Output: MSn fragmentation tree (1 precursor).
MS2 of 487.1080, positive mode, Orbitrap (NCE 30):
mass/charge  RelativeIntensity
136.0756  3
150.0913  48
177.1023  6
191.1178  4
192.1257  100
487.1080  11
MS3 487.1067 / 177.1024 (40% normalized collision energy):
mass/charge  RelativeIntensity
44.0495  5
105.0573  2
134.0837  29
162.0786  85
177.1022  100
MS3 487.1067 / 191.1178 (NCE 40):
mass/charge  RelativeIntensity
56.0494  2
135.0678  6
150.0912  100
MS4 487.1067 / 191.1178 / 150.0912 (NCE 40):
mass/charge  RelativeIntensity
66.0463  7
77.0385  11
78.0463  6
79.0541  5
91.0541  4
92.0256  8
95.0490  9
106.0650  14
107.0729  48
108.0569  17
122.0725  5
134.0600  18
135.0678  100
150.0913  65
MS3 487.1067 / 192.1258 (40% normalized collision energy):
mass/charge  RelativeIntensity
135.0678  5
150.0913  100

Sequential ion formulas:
C20H22F3N4O3S2+, minus C10H9F3N2O2S2 gives C10H13N2O+
C20H22F3N4O3S2+, minus C9H7F3N2O2S2 gives C11H15N2O+, minus C2H3N gives C9H12NO+
C20H22F3N4O3S2+, minus C9H6F3N2O2S2 gives C11H16N2O+
Adduct: [M+H]+
Formula: C20H21F3N4O3S2
Smiles: c1(-c2cc(C(F)(F)F)[nH]n2)cc(S(=O)(=O)N2CCN(c3cccc(OC)c3)CC2)c(C)s1
Name: 1-(3-METHOXYPHENYL)-4-({2-METHYL-5-[5-(TRIFLUOROMETHYL)-1H-PYRAZOL-3-YL]THIOPHEN-3-YL}SULFONYL)PIPERAZINE
